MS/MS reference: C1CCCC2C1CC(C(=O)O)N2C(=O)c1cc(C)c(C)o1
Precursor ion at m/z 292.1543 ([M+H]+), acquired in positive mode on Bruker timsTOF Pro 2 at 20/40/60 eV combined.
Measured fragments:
big peaks (>30%): 123.045 | mid-size peaks (5-30%): 124.113,246.149,292.155 | small peaks (<5%): 67.055,140.071
